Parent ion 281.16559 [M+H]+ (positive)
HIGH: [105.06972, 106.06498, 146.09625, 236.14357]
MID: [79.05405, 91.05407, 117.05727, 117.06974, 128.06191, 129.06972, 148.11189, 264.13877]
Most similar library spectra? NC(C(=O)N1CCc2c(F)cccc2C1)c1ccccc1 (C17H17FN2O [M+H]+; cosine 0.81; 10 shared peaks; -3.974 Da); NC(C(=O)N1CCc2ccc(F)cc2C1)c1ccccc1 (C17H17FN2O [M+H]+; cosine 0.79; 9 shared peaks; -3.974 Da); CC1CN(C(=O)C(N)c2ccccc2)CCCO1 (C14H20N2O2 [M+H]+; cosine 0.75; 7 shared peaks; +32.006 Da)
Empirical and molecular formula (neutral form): C18H20N2O
Neutral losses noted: CH3NO (formamide (or NH3 + CO)) to 236.14357
Identify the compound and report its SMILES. NC(C(=O)N1CCCc2ccccc2C1)c1ccccc1
Instrument: Orbitrap ID-X, MSn scans merged into one pseudo-MS2
Energy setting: merged NCE 20/30/40/60
